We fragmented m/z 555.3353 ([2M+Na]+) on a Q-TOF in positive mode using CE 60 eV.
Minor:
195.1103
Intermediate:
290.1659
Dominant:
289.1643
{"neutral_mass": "266.1743", "formula": "C13H22N4O2", "fragments": "289.1643 C13H22N4NaO2+", "smiles": "COC1CC(C(=O)N(C)Cc2cnn(C)c2)N(C)C1"}
